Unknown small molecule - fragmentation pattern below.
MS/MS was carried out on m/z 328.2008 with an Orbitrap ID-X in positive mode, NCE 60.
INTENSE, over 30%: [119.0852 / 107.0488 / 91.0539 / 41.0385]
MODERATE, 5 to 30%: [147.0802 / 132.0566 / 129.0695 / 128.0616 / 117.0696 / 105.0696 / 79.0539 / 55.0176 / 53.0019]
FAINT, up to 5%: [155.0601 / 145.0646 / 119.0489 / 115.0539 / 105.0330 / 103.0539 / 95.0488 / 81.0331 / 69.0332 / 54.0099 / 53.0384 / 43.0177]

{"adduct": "[M+H]+", "precursor_ion": "C19H26N3O2+", "fragments": "147.0802 C10H11O+, 119.0852 C9H11+, 107.0488 C7H7O+, 91.0539 C7H7+, 41.0385 C3H5+", "formula": "C19H25N3O2", "smiles": "OC1CC(Cn2cccn2)CC1NCc1ccc(OC2CC2)cc1"}
